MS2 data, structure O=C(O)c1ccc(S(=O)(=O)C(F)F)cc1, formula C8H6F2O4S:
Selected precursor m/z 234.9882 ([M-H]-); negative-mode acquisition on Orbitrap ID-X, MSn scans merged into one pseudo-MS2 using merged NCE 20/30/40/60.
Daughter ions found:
peak 63.9622 100
peak 125.0064 68
peak 93.0345 57
peak 141.0012 22
peak 47.9674 19
peak 114.9668 16
peak 123.9987 12
peak 97.0116 10
